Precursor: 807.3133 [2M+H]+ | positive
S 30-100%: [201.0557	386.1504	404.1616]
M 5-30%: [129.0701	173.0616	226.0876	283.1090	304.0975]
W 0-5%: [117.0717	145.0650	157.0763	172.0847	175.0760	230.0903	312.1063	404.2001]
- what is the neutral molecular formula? C23H21N3O4
- Ion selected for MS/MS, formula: C46H43N6O8+
- Main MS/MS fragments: 404.1616 C23H22N3O4+, 386.1504 C23H20N3O3+, 201.0557 C12H9O3+, 145.0650 C10H9O+, 129.0701 C10H9+
- Which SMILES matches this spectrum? Cc1ccc2c(=O)cc(C(=O)Nc3c(C)n(C)n(-c4ccccc4)c3=O)oc2c1C
- Instrument: Bruker timsTOF Pro 2
- Which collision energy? 60 eV
- Collision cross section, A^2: 276.8
